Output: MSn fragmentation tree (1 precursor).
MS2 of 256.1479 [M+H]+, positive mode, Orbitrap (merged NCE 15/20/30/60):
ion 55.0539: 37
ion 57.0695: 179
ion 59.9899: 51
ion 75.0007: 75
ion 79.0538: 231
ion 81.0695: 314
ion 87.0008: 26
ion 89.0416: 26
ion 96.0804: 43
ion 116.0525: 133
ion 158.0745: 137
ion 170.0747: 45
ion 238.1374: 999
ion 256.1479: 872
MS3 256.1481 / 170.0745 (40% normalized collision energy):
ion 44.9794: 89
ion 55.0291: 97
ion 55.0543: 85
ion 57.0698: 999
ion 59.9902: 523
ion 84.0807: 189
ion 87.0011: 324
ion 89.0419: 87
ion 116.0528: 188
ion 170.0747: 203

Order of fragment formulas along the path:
C12H22N3OS+, minus C5H10O gives C7H12N3S+
FORMULA	C12H21N3OS
SMILES	CC(C)(C)c1nsc(NCC2(O)CCCC2)n1
